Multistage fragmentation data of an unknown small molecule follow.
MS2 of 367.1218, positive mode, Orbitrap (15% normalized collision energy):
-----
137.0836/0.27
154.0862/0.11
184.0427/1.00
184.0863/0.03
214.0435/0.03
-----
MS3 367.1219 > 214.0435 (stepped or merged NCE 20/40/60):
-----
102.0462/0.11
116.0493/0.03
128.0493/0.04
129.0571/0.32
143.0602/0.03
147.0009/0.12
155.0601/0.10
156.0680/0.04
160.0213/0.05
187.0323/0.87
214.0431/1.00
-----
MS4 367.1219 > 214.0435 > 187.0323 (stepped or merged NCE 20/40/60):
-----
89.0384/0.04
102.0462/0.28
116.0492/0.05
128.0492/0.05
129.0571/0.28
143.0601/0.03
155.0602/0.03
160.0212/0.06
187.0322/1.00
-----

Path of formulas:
C19H19N4O2S+ -(C8H11NO2)-> C11H8N3S+ -(CHN)-> C10H7N2S+
ADDUCT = [M+H]+
FORMULA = C19H18N4O2S
CLASS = Benzimidazoles / Sulfinylbenzimidazoles
SMILES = COc1ccnc(C[S+]([O-])c2nc3ccc(-n4cccc4)cc3[nH]2)c1C
